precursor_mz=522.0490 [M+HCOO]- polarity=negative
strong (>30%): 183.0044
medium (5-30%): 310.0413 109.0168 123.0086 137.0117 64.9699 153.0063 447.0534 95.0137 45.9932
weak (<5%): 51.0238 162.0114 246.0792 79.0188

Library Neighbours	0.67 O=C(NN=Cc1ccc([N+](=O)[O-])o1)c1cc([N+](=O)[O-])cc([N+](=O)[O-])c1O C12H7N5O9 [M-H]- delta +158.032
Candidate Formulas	C19H16ClN5O6S (-0.4 ppm), C19H19Cl2F6NS (-2.4 ppm), C19H19Cl2F2N3O3S (+3.3 ppm), C24H13ClFN3O5 (-4.1 ppm); 217 CHNOPSFCl formulas within 5 ppm
Formula	C19H16ClN5O6S
Rdbe	14
Groups	nitro; sulfonamide; benzene ring; pyridine; piperazine; aryl chloride
Name	VR23
Smiles	O=[N+]([O-])c1ccc(S(=O)(=O)N2CCN(c3ccnc4cc(Cl)ccc34)CC2)c([N+](=O)[O-])c1
Instrument	Orbitrap ID-X, MSn scans merged into one pseudo-MS2
Collision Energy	NCE 15/20/40/60 merged
